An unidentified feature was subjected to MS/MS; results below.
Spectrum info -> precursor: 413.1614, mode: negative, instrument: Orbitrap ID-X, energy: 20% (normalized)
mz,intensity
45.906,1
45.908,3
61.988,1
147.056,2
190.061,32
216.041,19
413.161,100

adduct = [M-H]-
formula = C24H22N4O3
smiles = c1(-c2ccc(C)cc2)cccc(CNC(=O)Nc2cccc(N3C(=O)CNC3=O)c2)c1
